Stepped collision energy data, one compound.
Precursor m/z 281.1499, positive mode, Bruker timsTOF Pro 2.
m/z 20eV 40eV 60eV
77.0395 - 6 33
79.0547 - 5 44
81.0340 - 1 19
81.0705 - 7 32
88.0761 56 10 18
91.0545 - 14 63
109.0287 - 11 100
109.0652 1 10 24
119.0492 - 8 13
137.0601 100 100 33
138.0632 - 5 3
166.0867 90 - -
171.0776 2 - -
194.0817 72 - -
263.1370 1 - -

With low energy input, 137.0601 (C8H9O2+) is the prominent product ion; with high energy input, 109.0287 (C6H5O2+) is.
adduct: [M+H]+
formula: C14H20N2O4
smiles: CC(C)c1ccoc1C(=O)NCC(=O)N1CCOCC1
